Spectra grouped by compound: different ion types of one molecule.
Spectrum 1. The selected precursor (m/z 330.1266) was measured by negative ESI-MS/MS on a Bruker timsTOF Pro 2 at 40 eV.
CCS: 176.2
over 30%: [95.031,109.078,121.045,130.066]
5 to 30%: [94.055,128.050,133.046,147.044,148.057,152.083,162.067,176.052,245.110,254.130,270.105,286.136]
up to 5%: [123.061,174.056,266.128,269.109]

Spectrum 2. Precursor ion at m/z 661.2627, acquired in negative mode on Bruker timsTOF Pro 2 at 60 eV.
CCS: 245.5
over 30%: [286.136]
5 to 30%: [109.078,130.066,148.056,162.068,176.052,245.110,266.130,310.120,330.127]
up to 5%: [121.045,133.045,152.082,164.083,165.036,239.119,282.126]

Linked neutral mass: 331.1339 from 330.1266 as [M-H]-; 331.1350 from 661.2627 as [2M-H]-
Neutral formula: C17H18FN3O3. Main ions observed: from the [2M-H]- precursor, 286.136 C16H17FN3O-, 266.130 C16H16N3O-, 176.052 C10H7FNO-, 162.068 C8H8N3O-, 148.056 C9H7FN-. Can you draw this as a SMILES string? Cc1nn(C)c(C)c1C(=O)N1CCc2c(F)ccc(C(=O)O)c2C1.
